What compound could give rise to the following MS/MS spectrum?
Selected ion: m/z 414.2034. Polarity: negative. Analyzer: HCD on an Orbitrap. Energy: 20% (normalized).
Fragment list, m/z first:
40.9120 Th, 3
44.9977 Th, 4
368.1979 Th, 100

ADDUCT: [M+HCOO]-
NEUTRAL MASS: 369.2052
PRECURSOR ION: C22H28N3O5-
FRAGMENTS: 368.1979 C21H26N3O3-
NEUTRAL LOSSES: CH2O2 (formic acid from the adduct) to 368.1979
FORMULA: C21H27N3O3
RDBE: 10
GROUPS: amide; lactam; benzene ring; indole; piperidine
SMILES: c1cc(CC)c2[nH]cc(CC(=O)N3CCC4(CC3)NC(=O)C(CC)O4)c2c1
